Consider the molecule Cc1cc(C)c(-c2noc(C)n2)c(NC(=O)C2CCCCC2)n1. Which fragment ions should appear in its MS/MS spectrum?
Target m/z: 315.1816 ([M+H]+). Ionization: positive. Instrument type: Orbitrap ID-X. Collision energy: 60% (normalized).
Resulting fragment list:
mz: 55.0540, y: 100
mz: 83.0853, y: 88
mz: 163.0981, y: 74
mz: 205.1091, y: 2
mz: 148.0745, y: 2
mz: 187.0983, y: 2
